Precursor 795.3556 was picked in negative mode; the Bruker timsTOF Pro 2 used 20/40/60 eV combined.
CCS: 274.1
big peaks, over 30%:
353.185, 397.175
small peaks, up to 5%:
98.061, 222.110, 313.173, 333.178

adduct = [2M-H]-
precursor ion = C40H49F6N4O6-
formula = C20H25F3N2O3
groups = carboxylic acid, amide, tertiary amine, benzene ring, piperidine, trifluoromethyl
smiles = CN1CCCC(CNC(=O)C2(C(=O)O)CCC2)C1c1ccc(C(F)(F)F)cc1
name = 1-[({1-methyl-2-[4-(trifluoromethyl)phenyl]piperidin-3-yl}methyl)carbamoyl]cyclobutane-1-carboxylic acid
